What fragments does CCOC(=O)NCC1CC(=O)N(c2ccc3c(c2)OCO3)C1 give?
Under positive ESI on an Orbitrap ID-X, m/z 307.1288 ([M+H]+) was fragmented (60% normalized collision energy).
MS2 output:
strong (>30%): 137.047 [C7H7NO2+] 55.018 [C3H3O+] 150.055 [C8H8NO2+] 98.060 [C5H8NO+] 132.081 [C9H10N+] 231.077 [C12H11N2O3+]
medium (5-30%): 55.054 [C4H7+] 203.082 [C11H11N2O2+]
